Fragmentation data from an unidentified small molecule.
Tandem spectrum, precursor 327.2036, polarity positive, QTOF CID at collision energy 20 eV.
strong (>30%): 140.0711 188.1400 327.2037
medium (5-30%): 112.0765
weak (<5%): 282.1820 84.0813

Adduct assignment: [M+H]+. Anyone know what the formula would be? C15H26N4O4. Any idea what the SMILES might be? C1(=O)CCCCN1CC(=O)N1CCOC(CN(C)CC(N)=O)C1. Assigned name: 2-[methyl({4-[2-(2-oxopiperidin-1-yl)acetyl]morpholin-2-yl}methyl)amino]acetamide.
